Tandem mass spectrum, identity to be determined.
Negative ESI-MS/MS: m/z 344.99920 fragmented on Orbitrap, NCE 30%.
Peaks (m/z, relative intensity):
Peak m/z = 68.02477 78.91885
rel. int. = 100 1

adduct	[M-H]-
precursor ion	C14H10BrN4O2-
formula	C14H11BrN4O2
rdbe	11
smiles	O=C(Nc1ccc(Cn2cncn2)cc1)c1ccc(Br)o1
